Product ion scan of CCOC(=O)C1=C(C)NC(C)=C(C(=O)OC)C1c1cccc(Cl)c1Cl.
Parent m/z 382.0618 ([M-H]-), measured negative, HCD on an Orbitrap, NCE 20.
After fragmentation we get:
144.961 100 C6H3Cl2-
188.951 3
236.092 28 C12H14NO4-
300.042 3 C16H11ClNO3-
